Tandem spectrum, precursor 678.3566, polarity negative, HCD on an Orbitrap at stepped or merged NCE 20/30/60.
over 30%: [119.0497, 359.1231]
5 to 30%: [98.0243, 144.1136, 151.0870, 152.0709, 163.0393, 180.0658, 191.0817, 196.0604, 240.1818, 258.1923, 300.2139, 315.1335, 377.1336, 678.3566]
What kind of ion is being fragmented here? [M-H]-. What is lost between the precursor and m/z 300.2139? C18H22N2O7. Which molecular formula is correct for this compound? C30H49N9O9. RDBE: 11. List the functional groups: carboxylic acid, amide, phenol, primary amine, guanidine, benzene ring. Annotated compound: Thymopentin. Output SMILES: C(=O)(O)CC(NC(=O)C(CCCCN)NC(=O)C(N)CCCN=C(N)N)C(=O)NC(C(=O)NC(Cc1ccc(O)cc1)C(=O)O)C(C)C.
